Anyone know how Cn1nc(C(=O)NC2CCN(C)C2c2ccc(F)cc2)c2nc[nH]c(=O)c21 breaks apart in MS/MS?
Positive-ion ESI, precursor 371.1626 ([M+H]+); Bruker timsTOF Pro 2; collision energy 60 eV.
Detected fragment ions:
109.0451:134 | 115.0548:132 | 127.0549:47 | 133.0451:66 | 135.0592:199 | 146.0526:52 | 147.0601:52 | 161.0643:44 | 176.0874:89 | 177.0414:999 | 178.1031:175
